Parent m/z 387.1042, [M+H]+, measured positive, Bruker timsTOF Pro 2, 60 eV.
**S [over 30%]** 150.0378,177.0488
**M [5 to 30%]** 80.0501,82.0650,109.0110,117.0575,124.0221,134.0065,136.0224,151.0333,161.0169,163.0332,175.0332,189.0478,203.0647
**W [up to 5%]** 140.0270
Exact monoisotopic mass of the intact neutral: 386.0968. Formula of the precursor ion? C19H20ClN4OS+. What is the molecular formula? C19H19ClN4OS. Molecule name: 2-[4-(1,3-benzothiazol-2-yl)piperazin-1-yl]-N-(2-chlorophenyl)acetamide. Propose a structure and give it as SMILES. O=C(CN1CCN(c2nc3ccccc3s2)CC1)Nc1ccccc1Cl.
